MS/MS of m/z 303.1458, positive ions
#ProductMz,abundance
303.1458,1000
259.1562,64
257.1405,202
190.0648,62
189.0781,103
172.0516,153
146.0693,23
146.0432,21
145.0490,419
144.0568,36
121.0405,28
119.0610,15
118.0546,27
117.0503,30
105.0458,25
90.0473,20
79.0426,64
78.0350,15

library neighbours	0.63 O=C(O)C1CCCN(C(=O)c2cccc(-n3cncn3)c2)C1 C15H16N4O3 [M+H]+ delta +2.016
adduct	[M+H]+
candidate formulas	C15H18N4O3 (+2.1 ppm), C11H23FO8 (+2.7 ppm), C12H24F2O4S (+7.2 ppm); 33 CHNOPSFCl formulas within 10 ppm
formula	C15H18N4O3
fragments	257.1405 C14H17N4O+; 189.0781 C9H9N4O+; 172.0516 C9H6N3O+
smiles	CCC(C)C(NC(=O)c1cnn(-c2cccnc2)c1)C(=O)O
instrument	Bruker timsTOF Pro 2
collision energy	stepped 20/40/60 eV
ccs	185.7
